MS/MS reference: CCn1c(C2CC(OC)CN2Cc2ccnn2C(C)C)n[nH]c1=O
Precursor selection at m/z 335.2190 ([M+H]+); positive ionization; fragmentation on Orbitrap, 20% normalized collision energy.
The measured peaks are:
**LARGE** 123.0917 [C7H11N2+] 222.1604 [C12H20N3O+]
**MEDIUM** 81.0448 [C4H5N2+] 151.0503 [C7H7N2O2+] 185.1650 335.2193 [C16H27N6O2+]
**SMALL** 180.1135 [C9H14N3O+] 225.1351 [C10H17N4O2+]
